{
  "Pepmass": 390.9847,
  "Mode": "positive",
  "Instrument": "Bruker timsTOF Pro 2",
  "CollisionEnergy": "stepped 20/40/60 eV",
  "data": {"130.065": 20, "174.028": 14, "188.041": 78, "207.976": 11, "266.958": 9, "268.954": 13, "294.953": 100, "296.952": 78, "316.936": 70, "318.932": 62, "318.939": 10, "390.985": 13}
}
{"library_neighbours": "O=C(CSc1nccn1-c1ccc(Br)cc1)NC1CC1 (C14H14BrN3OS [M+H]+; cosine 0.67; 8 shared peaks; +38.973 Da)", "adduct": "[M+Na]+", "formula": "C13H13BrN4O2S", "fragments": "316.936 C11H7BrN2NaOS+; 294.953 C11H8BrN2OS+; 266.958 C10H8BrN2S+", "smiles": "CNC(=O)NC(=O)CSc1nccn1-c1ccc(Br)cc1"}
